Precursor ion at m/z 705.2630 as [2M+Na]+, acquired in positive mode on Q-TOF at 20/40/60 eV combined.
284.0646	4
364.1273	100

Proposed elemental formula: C18H19N3O4
Proposed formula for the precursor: C36H38N6NaO8+
MS2 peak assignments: 364.1273 C18H19N3NaO4+; 284.0646 C12H11N3NaO4+
Unsaturation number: 11
What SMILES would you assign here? Cc1c(C(=O)OCC2CC=CC2)nnn1-c1ccc2c(c1)OCCO2
Substance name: (cyclopent-3-en-1-yl)methyl 1-(2,3-dihydro-1,4-benzodioxin-6-yl)-5-methyl-1H-1,2,3-triazole-4-carboxylate
